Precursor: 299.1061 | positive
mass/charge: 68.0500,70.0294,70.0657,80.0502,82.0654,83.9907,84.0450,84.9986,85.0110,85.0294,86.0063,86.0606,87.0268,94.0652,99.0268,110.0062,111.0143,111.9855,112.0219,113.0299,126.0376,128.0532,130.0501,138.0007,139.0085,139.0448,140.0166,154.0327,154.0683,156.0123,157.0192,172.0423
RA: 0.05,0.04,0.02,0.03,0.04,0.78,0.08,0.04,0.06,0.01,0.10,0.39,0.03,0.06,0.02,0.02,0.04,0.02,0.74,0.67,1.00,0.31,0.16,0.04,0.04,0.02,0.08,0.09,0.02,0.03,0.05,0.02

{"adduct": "[M+H]+", "formula": "C13H18N2O4S", "fragments": "126.0376 C6H8NS+; 113.0299 C5H7NS+; 112.0219 C5H6NS+; 86.0606 C4H8NO+; 83.9907 C3H2NS+", "groups": "carboxylic acid; amide; morpholine; thiazole", "name": "2-{4-[2-(propan-2-yl)-1,3-thiazole-5-carbonyl]morpholin-3-yl}acetic acid", "smiles": "CC(C)c1ncc(C(=O)N2CCOCC2CC(=O)O)s1", "instrument": "Bruker timsTOF Pro 2", "collision_energy": "60 eV", "ccs": "168.9"}
